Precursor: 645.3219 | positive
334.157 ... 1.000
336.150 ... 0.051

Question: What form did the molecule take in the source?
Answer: [2M+Na]+
Question: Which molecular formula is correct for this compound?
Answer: C15H25N3O2S
Question: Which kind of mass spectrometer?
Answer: Bruker timsTOF Pro 2
Question: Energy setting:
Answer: 20 eV
Question: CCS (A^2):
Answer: 266.6
